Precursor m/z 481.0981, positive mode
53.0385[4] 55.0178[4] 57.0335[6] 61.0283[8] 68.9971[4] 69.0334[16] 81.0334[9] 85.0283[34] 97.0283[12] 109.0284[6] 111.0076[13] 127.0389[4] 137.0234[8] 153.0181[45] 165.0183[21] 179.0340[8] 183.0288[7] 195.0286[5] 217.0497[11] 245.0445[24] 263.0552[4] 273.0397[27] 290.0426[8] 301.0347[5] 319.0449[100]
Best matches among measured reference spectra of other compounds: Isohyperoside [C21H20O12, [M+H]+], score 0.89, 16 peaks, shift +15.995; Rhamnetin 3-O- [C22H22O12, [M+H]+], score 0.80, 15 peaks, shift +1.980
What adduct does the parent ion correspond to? [M+H]+
Formulas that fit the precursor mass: C17H17ClN8O7 (-0.1 ppm), C21H20O13 (+0.9 ppm), C18H21ClN8O2S2 (-1.9 ppm), C11H23ClF5N6O3PS (+2.0 ppm); 241 CHNOPSFCl formulas within 5 ppm
Molecular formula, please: C21H20O13
Determine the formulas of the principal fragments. 319.0449 C15H11O8+; 273.0397 C14H9O6+; 165.0183 C8H5O4+; 153.0181 C7H5O4+; 85.0283 C4H5O2+
NP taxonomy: Shikimates and Phenylpropanoids / Flavonoids
Which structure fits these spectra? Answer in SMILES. Oc1cc(-c2oc3cc(O)cc(O)c3c(=O)c2OC2OC(CO)C(O)C(O)C2O)cc(O)c1O
So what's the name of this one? myricetin-3-O-hexoside
Which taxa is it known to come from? Betula pubescens, Betula pendula and 59 more
Instrument: Orbitrap ID-X
Energy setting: NCE 60
